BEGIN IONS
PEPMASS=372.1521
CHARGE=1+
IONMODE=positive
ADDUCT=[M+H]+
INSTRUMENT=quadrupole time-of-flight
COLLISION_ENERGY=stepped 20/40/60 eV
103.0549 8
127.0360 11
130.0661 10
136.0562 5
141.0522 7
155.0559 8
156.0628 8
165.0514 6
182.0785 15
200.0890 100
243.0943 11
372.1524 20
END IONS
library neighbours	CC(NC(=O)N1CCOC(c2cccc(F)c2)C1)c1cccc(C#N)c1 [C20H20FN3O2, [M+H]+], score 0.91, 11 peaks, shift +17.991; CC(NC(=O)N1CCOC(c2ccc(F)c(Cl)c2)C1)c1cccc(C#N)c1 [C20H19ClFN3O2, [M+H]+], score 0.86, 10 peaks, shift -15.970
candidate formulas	C14H27ClFN3O3S (+0.7 ppm), C20H19F2N3O2 (+0.8 ppm), C20H22FN3OS (-5.2 ppm); 80 CHNOPSFCl formulas within 10 ppm
formula	C20H19F2N3O2
smiles	CC(NC(=O)N1CCOC(c2ccc(F)c(F)c2)C1)c1cccc(C#N)c1
